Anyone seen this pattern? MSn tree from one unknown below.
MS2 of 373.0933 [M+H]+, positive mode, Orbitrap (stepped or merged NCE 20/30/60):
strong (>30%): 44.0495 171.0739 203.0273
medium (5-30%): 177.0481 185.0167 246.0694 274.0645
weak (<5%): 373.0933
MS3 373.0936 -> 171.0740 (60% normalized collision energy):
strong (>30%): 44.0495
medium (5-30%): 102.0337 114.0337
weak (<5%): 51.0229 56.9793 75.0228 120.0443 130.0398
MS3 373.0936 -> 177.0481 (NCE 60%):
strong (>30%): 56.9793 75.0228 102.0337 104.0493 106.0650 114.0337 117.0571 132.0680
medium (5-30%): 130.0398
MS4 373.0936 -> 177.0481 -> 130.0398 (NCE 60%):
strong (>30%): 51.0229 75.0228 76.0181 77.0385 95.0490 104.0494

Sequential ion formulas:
C15H16F3N4O2S+ -(C10H6N2OS)-> C5H10F3N2O+
C15H16F3N4O2S+ -(C6H7F3N2O2)-> C9H9N2S+
Question: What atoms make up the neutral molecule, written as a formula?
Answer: C15H15F3N4O2S
Question: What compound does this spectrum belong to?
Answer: 2-{[(3-phenyl-1,2-thiazol-4-yl)carbamoyl]amino}-N-(2,2,2-trifluoroethyl)propanamide
Question: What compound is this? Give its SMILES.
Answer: CC(NC(=O)Nc1csnc1-c1ccccc1)C(=O)NCC(F)(F)F
